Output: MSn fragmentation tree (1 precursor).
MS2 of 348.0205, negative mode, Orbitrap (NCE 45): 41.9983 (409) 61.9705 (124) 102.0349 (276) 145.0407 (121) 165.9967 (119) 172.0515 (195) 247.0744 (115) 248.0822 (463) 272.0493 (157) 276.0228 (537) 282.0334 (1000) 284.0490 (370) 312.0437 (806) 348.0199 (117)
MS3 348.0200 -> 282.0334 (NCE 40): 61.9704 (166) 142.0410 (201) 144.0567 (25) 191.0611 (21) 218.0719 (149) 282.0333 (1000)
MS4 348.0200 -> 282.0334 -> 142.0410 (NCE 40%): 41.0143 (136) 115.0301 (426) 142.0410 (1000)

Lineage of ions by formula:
C15H11ClN3O3S- -(CH3ClO)-> C14H8N3O2S- -(C6H4O2S)-> C8H4N3-
ADDUCT	[M-H]-
FORMULA	C15H12ClN3O3S
SMILES	O=C(CCl)Nc1cccc(NC2=NS(=O)(=O)c3ccccc32)c1
